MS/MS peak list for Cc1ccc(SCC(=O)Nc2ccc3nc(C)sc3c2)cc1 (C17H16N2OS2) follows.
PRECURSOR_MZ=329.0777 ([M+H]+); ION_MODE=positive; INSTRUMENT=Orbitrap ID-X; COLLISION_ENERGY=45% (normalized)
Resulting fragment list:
163.0450[0.06] "C9H9NS+"
164.0403[0.07] "C8H8N2S+"
177.0482[0.02] "C9H9N2S+"
205.0431[1.00] "C10H9N2OS+"
329.0779[0.05] "C17H17N2OS2+"
